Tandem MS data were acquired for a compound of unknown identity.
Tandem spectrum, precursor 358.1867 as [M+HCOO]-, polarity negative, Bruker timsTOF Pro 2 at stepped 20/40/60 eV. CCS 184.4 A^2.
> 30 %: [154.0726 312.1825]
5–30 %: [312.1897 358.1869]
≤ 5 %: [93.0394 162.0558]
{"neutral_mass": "313.1903", "precursor_ion": "C18H24N5O3-", "fragments": "312.1825 C17H22N5O-; 154.0726 C5H8N5O-", "neutral_losses": "CH2O2 (formic acid from the adduct) to 312.1825", "formula": "C17H23N5O", "rdbe": "9", "groups": "urea; benzene ring", "smiles": "Cn1ncnc1CNC(=O)NC1(Cc2ccccc2)CCCC1"}
